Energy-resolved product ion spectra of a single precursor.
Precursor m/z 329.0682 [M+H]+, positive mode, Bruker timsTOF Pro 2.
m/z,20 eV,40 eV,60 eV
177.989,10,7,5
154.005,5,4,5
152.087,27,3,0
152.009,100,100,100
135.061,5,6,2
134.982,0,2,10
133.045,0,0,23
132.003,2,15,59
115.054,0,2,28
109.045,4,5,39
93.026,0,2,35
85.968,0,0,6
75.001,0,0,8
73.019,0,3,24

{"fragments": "177.989 C4H2F2N3OS+; 152.087 C9H11FN+; 152.009 C3H4F2N3S+; 134.982 C3HF2N2S+; 133.045 C9H6F+; 132.003 C3H3FN3S+; 115.054 C9H7+; 109.045 C7H6F+", "formula": "C13H11F3N4OS", "smiles": "O=C(Nc1nnc(C(F)F)s1)NC1CC1c1ccc(F)cc1"}
